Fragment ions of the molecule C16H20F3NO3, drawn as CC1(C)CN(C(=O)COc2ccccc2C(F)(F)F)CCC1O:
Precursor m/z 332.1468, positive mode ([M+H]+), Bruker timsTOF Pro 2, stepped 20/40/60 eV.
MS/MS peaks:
332.148[23] "C16H21F3NO3+"; 314.138[2] "C16H19F3NO2+"; 312.142[100] "C16H20F2NO3+"; 294.131[4]; 272.129[3] "C16H18NO3+"; 170.118[2] "C9H16NO2+"; 153.036[3]; 142.124[11] "C8H16NO+"; 128.108[7] "C7H14NO+"; 127.036[4]; 124.113[3] "C8H14N+"; 112.113[3] "C7H14N+"; 110.097[6] "C7H12N+"; 86.061[2] "C4H8NO+"; 84.082[6] "C5H10N+"
Collision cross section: 171.6
